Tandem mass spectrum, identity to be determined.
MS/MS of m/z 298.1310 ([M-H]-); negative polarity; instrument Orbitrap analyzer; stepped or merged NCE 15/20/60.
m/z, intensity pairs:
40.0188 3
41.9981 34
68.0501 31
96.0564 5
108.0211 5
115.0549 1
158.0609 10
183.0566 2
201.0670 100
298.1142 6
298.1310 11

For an [M-H]- ion, the uncharged species has mass 298.1310 + 1.0073 = 299.1383 Da.
5 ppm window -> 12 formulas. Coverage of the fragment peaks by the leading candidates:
C15H17N5O2 +0.2 ppm, 100%
C7H19ClFN9O -0.8 ppm, 100%
C12H26FNO2S2 -2.1 ppm, 89%
C10H18ClN9 +3.0 ppm, 82%
C9H23Cl2N7 -3.1 ppm, 78%
Tie-break: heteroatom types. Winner C15H17N5O2 (+0.2 ppm, RDBE 10); runner-up C7H19ClFN9O needs more element kinds.
With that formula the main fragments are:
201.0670 C11H9N2O2-, loss of C4H7N3
158.0609 C10H8NO-, loss of C5H8N4O
96.0564 C4H6N3-, loss of C11H10N2O2
41.9981 CNO-, loss of C14H16N4O; cyanate
40.0188 C2H2N-, loss of C13H14N4O2
All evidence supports C15H17N5O2 with the connectivity CCn1nncc1C(=O)N1Cc2ccccc2CC1C(N)=O.
